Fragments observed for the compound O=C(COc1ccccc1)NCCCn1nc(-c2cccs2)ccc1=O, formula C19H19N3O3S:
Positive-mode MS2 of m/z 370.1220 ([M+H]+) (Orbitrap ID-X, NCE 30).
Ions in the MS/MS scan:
99.068(5.4%)
191.027(2.0%)
192.102(100.0%)
219.059(47.0%)
370.122(3.5%)
